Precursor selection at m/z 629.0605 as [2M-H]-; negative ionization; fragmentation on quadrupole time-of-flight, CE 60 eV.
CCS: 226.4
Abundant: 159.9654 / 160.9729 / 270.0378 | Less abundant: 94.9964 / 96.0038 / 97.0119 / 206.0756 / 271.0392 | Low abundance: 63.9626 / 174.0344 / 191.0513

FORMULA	C11H13N3O4S2
FRAGMENTS	270.0378 C10H12N3O2S2-; 174.0344 C5H8N3O2S-; 97.0119 C5H5S-; 96.0038 C5H4S-; 94.9964 C5H3S-
NAME	5-methyl-4-[methyl(1-methyl-1H-pyrazol-4-yl)sulfamoyl]thiophene-2-carboxylic acid
SMILES	Cc1sc(C(=O)O)cc1S(=O)(=O)N(C)c1cnn(C)c1
